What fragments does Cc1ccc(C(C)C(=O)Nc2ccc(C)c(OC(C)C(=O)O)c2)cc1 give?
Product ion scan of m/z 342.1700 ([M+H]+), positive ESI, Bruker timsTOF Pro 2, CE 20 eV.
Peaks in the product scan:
119.086  0.172 = C9H11+, 150.092  0.145 = C9H12NO+, 178.087  0.046 = C10H12NO2+, 296.165  1.000 = C19H22NO2+, 342.171  0.109 = C20H24NO4+
CCS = 183.1
